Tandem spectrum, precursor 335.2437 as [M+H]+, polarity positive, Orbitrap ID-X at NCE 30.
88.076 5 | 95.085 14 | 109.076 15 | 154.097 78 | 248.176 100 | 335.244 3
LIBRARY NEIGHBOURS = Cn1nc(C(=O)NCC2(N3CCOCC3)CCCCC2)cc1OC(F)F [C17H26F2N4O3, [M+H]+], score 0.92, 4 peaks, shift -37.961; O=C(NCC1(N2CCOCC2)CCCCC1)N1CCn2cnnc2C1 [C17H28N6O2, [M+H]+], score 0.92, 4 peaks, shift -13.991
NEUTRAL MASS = 334.2369
FORMULA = C18H30N4O2
FRAGMENTS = 248.176 C14H22N3O+; 154.097 C7H12N3O+; 109.076 C6H9N2+; 95.085 C7H11+; 88.076 C4H10NO+
NEUTRAL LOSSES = C4H9NO (morpholine) to 248.176
GROUPS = amide; tertiary amine; morpholine; pyrazole
SMILES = Cc1cc(C)n(CC(=O)NCC2(N3CCOCC3)CCCCC2)n1
